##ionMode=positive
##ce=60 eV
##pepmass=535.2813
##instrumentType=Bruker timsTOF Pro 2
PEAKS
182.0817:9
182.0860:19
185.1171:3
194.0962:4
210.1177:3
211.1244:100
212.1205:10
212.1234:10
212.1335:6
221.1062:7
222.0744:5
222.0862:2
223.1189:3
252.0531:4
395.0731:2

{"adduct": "[2M+H]+", "neutral_mass": "267.1372", "formula": "C16H17N3O", "smiles": "CCn1c2ccccc2c2cc(NC(=O)CN)ccc21"}
